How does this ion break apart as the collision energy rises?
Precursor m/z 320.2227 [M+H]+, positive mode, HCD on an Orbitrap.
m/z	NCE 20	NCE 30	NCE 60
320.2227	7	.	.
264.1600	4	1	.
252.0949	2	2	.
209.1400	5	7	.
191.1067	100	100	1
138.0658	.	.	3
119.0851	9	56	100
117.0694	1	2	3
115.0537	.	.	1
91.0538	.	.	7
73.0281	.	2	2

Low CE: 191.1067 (C12H15O2+) most intense. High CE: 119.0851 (C9H11+) most intense.
Formula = C19H29NO3
Smiles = Cc1cc(C2OCCO2)c(C)cc1CNC1CCOC(C)(C)C1
